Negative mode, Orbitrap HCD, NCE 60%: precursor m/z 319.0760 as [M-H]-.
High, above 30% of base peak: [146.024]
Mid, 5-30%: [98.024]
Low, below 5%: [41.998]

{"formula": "C15H16N2O4S", "name": "2-[(1,3-dioxo-1,3-dihydro-2H-isoindol-2-yl)methyl]-5,5-dimethyl-1,3-thiazolidine-4-carboxylic acid", "smiles": "CC1(C)SC(CN2C(=O)c3ccccc3C2=O)NC1C(=O)O"}
